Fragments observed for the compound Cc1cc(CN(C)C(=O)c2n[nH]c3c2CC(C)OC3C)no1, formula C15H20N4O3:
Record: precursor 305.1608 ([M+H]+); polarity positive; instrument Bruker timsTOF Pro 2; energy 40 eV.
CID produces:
- TALL: 135.0560,179.0822
- MEDIUM: 127.0872,161.0719,67.0183
- SHORT: 77.0389
CCS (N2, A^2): 173.8
